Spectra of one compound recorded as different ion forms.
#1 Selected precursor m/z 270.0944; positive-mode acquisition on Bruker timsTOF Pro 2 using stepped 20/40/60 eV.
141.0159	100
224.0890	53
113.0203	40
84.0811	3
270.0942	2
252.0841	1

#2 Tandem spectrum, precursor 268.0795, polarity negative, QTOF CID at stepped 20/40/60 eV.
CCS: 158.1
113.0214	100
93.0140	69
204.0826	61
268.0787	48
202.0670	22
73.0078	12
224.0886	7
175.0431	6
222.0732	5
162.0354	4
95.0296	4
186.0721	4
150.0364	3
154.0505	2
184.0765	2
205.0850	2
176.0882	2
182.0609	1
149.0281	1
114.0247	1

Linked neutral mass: 269.0871 from 270.0944 as [M+H]+; 269.0868 from 268.0795 as [M-H]-
1. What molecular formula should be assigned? C13H13F2NO3
2. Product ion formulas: from the [M-H]- precursor, 204.0826 C12H11FNO-, 202.0670 C12H9FNO-, 113.0214 C6H3F2-, 93.0140 C6H2F-, 73.0078 C6H-
3. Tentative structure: O=C(O)C1CCCCN1C(=O)c1cc(F)ccc1F
4. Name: (2R)-1-(2,5-difluorobenzoyl)piperidine-2-carboxylic acid
